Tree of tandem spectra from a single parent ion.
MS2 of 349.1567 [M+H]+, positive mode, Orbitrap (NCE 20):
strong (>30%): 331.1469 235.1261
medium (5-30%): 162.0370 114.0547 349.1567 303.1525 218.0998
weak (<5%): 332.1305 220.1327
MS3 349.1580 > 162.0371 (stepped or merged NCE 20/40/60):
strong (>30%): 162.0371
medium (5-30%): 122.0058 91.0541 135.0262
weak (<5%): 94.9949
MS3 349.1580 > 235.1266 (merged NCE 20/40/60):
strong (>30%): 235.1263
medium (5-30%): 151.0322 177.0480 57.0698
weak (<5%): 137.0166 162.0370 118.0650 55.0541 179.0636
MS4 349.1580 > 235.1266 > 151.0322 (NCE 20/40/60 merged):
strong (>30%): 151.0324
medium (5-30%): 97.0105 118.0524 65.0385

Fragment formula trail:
C18H25N2O3S+ -(C9H17NO3)-> C9H8NS+
C18H25N2O3S+ -(C5H6O3)-> C13H19N2S+ -(C6H12)-> C7H7N2S+
formula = C18H24N2O3S
smiles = CC(C)(C)C1CCc2c(sc(NC(=O)CCCC(=O)O)c2C#N)C1
